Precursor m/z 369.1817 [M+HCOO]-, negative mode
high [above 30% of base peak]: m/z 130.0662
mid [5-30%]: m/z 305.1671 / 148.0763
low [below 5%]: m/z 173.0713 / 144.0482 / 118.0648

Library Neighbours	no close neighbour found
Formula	C20H24N2O2
Smiles	C1(NC(=O)NCCc2ccc(C)cc2C)c2ccccc2CC1O
Instrument	Bruker timsTOF Pro 2
Collision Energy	40 eV
Ccs	196.0
